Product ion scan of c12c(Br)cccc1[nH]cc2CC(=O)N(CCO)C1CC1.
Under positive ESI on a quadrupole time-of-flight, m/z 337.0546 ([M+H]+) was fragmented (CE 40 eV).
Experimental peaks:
207.9764|1.00 (C9H7BrN+), 129.0574|0.13 (C9H7N+), 102.0923|0.40 (C5H12NO+), 84.0812|0.12 (C5H10N+)
Ion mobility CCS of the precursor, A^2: 164.0
